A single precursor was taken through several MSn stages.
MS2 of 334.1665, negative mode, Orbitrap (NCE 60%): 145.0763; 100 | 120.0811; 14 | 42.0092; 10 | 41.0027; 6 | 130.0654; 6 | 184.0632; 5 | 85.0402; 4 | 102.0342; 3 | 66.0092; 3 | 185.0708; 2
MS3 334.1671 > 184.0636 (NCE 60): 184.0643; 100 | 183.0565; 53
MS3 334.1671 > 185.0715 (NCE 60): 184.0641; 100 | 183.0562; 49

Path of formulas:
C19H20N5O- -(C10H14O)-> C9H6N5-
{"adduct": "[M-H]-", "formula": "C19H21N5O", "smiles": "Cc1ccc(Nc2n[nH]nc2C(=O)N(C)Cc2ccccc2)cc1C"}
